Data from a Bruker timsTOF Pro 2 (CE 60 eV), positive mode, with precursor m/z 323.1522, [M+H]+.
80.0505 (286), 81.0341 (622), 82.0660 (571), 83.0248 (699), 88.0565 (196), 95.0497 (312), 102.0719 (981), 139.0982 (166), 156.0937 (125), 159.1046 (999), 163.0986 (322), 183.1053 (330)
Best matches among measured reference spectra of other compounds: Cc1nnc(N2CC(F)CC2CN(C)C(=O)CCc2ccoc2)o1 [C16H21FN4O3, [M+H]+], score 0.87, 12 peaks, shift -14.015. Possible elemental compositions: C12H20F2N4O4 (-1.0 ppm), C15H19FN4O3 (+2.5 ppm), C12H23ClF4N2O (+4.4 ppm), C12H23FN4O3S (-8.0 ppm), C10H22N6O4S (+8.1 ppm); 37 CHNOPSFCl formulas within 10 ppm. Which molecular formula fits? C15H19FN4O3. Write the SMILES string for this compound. Cc1nnc(N2CC(F)CC2CNC(=O)CCc2ccoc2)o1.
